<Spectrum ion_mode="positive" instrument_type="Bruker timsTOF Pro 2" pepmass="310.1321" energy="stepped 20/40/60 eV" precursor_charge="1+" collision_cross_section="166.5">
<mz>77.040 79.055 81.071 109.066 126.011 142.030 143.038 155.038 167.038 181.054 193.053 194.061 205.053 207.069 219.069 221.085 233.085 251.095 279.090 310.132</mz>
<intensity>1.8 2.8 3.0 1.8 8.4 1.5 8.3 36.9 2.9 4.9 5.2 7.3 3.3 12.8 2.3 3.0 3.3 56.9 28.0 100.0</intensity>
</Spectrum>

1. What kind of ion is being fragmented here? [M+H]+
2. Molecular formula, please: C15H20ClN3O2
3. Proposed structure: CNC(=O)C12CCOCC1CN(c1nccc(C)c1Cl)C2
